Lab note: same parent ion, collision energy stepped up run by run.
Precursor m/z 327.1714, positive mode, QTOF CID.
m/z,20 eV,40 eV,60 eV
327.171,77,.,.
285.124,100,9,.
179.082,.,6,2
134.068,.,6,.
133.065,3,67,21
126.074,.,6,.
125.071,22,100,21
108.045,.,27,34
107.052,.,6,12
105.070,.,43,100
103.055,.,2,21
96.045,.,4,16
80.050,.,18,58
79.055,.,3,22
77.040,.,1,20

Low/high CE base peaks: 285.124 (C16H17N2O3+) / 105.070 (C8H9+).
Q: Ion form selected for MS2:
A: [M+H]+
Q: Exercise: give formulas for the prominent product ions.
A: 285.124 C16H17N2O3+, 133.065 C9H9O+, 125.071 C6H9N2O+, 108.045 C6H6NO+, 105.070 C8H9+, 103.055 C8H7+, 96.045 C5H6NO+, 80.050 C5H6N+
Q: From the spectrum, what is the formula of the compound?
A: C19H22N2O3
Q: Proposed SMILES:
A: CCCOc1cc(CNC(=O)C2COc3ccccc3C2)ccn1
